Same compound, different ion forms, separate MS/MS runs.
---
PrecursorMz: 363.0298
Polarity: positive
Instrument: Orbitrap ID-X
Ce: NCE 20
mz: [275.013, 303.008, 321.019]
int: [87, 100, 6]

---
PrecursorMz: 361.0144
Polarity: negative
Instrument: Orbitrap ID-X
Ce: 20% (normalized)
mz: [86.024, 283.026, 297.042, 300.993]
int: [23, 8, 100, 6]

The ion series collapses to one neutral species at 362.0225 from 363.0298 as [M+H]+; 362.0217 from 361.0144 as [M-H]-.
1. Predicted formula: C17H12Cl2N2O3
2. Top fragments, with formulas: from the [M-H]- precursor, 300.993 C15H7Cl2N2O-, 297.042 C16H10ClN2O2-, 283.026 C15H8ClN2O2-, 86.024 C3H4NO2-
3. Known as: Lorazepam acetate
4. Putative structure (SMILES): CC(=O)OC1N=C(c2ccccc2Cl)c2cc(Cl)ccc2NC1=O
